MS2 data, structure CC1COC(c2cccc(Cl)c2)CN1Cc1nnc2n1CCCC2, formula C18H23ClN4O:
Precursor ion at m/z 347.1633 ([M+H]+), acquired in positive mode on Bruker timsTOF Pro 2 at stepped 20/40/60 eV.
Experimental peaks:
**STRONG** 194.074 [C11H13ClN+], 224.084 [C12H15ClNO+], 347.164 [C18H24ClN4O+]
**MEDIUM** 103.055 [C8H7+], 124.088 [C6H10N3+], 125.016 [C7H6Cl+], 130.066 [C9H8N+], 131.073 [C9H9N+], 139.031 [C8H8Cl+], 166.042 [C9H9ClN+]
**WEAK** 117.059 [C8H7N+], 136.088 [C7H10N3+], 138.019, 142.078 [C11H10+], 144.081 [C10H10N+], 152.027 [C8H7ClN+], 164.027 [C9H7ClN+]
